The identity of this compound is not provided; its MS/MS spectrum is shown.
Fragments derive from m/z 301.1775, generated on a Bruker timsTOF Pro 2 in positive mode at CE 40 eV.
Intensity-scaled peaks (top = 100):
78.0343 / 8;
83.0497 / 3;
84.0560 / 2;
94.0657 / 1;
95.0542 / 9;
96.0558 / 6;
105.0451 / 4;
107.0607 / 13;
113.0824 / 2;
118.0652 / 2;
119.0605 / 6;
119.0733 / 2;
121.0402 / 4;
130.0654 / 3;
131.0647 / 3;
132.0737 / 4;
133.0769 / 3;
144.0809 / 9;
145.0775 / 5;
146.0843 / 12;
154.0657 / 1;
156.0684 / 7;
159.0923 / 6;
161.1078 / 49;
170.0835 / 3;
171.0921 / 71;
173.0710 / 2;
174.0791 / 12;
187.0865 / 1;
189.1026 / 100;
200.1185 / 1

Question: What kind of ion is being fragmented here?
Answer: [M+H]+
Question: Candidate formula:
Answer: C15H20N6O
Question: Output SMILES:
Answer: C1(C)CN(c2ccccn2)CC1C(=O)NCc1ncnn1C
Question: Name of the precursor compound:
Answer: (3S,4S)-4-methyl-N-[(1-methyl-1H-1,2,4-triazol-5-yl)methyl]-1-(pyridin-2-yl)pyrrolidine-3-carboxamide
